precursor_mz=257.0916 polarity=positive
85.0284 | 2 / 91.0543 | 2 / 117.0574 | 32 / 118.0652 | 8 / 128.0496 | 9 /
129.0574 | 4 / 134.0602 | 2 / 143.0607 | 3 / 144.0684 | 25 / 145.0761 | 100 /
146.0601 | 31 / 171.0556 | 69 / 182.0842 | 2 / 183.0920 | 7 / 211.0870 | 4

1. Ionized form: [M+H]+
2. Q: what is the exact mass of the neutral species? 256.0848
3. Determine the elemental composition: C14H12N2O3
4. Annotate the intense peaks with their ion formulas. 171.0556 C10H7N2O+, 145.0761 C9H9N2+, 144.0684 C9H8N2+
5. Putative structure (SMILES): O=C(O)C1CC1C(=O)Nc1ccc2ncccc2c1
6. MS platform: Orbitrap ID-X
7. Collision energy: NCE 60%
